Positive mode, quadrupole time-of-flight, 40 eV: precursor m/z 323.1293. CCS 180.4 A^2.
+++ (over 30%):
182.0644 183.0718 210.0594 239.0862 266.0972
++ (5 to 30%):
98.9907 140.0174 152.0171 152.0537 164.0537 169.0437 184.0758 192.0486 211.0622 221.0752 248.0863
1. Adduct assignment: [M+H]+
2. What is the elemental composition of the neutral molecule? C13H18N6O2S
3. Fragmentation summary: 239.0862 C11H15N2O2S+, 210.0594 C10H12NO2S+, 192.0486 C10H10NOS+, 182.0644 C9H12NOS+, 164.0537 C9H10NS+, 152.0537 C8H10NS+, 152.0171 C7H6NOS+, 140.0174 C6H6NOS+
4. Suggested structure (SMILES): Cc1nc(C2CCCOC2)sc1C(=O)NCc1nnnn1C
